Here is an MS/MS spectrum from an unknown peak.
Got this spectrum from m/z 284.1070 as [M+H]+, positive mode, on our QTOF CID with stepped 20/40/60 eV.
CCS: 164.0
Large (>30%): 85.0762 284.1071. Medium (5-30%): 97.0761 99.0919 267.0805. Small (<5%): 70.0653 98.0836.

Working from [M+H]+: M = 284.1070 - 1.0073 = 283.0997 Da.
10 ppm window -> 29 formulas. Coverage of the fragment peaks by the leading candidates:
C12H15ClFN5 -1.0 ppm, 100%
C12H17N3O3S +2.3 ppm, 100%
C13H10FN7 +5.5 ppm, 100%
C8H17N3O8 -6.5 ppm, 100%
NOTE: C12H17N3O3S and C13H10FN7 tie on coverage -> reporting C12H17N3O3S (+2.3 ppm, RDBE 6)
Peak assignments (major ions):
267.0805 C12H15N2O3S+, loss of ammonia (H3N)
99.0919 C5H11N2+, loss of C7H7NO3S
98.0836 C5H10N2+, loss of C7H8NO3S
97.0761 C5H9N2+, loss of C7H9NO3S
85.0762 C4H9N2+, loss of C8H9NO3S
Assign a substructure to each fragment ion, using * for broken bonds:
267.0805 *C(=O)c1cccc(S(=O)(=O)N2CCNC(C)C2)c1
99.0919 *N1CCNC(C)C1
98.0836 *N1CCNC(C)C1
97.0761 *N1CCNC(C)C1
Compound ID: 3-[(3-methylpiperazin-1-yl)sulfonyl]benzamide; molecular formula C12H17N3O3S; SMILES CC1CN(S(=O)(=O)c2cccc(C(N)=O)c2)CCN1
